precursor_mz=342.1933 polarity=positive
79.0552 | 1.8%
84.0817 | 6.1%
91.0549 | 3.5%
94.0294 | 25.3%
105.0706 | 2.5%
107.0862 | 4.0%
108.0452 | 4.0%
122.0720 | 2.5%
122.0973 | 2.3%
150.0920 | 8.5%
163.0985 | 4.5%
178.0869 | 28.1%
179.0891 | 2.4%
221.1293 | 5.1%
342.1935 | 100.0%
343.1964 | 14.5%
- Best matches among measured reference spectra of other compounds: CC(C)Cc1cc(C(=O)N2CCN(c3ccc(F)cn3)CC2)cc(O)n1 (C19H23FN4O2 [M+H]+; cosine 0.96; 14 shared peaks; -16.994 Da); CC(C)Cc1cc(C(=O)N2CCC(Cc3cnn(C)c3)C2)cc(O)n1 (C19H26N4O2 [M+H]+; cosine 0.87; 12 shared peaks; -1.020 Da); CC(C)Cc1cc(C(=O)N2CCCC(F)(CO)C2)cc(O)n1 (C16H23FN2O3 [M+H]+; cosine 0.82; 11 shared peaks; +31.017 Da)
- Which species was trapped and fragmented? [M+H]+
- MolecularFormula: C18H23N5O2
- Which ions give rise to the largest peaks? 221.1293 C12H17N2O2+; 178.0869 C10H12NO2+; 163.0985 C8H11N4+; 150.0920 C9H12NO+; 108.0452 C6H6NO+; 94.0294 C5H4NO+
- Identify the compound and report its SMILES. CC(C)Cc1cc(C(=O)N2CCN(c3ncccn3)CC2)cc(O)n1
- Which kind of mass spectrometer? Bruker timsTOF Pro 2
- Energy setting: 20/40/60 eV combined
- Collision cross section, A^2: 191.7
